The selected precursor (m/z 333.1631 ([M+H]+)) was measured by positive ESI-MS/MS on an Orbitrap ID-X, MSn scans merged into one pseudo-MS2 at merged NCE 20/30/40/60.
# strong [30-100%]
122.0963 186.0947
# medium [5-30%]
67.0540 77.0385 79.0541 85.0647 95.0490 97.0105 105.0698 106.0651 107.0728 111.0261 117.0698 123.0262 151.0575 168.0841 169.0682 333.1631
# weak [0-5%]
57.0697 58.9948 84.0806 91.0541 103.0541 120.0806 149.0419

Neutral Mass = 332.1558
Candidate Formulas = C18H24N2O2S (-0.1 ppm), C13H27F2O5P (-1.8 ppm), C15H22F2N2O4 (+3.2 ppm), C20H25ClO2 (+4.6 ppm); 25 CHNOPSFCl formulas within 5 ppm
Formula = C18H24N2O2S
Smiles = Cc1ccc(NC(=O)NCCC(CCO)c2cccs2)cc1C
